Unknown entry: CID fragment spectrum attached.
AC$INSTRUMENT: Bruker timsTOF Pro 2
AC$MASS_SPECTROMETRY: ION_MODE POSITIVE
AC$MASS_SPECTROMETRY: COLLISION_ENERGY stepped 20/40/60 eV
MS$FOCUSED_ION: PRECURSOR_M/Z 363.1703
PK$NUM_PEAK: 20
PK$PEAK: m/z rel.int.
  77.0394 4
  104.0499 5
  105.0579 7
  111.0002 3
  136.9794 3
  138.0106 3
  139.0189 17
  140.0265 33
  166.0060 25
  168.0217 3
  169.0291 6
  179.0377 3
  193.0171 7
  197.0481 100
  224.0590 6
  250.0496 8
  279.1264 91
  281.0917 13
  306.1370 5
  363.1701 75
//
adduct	[M+H]+
formula	C17H23ClN6O
smiles	c1cc(NCc2nnnn2C)cc(Cl)c1C(=O)N(C)C1CCCCC1
